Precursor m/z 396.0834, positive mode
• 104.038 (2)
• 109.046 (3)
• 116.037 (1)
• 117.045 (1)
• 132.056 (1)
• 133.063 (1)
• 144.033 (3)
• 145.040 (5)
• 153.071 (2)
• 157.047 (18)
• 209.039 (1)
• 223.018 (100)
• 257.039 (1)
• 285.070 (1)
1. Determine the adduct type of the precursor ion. [M+H]+
2. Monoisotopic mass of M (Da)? 395.0751
3. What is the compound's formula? C17H15F2N3O4S
4. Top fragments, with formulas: 157.047 C8H7F2O+
5. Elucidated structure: CS(=O)(=O)c1nc(C(=O)NCc2cccc(OC(F)F)c2)c2ccccn12
6. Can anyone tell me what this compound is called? N-{[3-(difluoromethoxy)phenyl]methyl}-3-methanesulfonylimidazo[1,5-a]pyridine-1-carboxamide
7. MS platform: Bruker timsTOF Pro 2
8. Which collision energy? 40 eV
9. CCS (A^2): 189.4
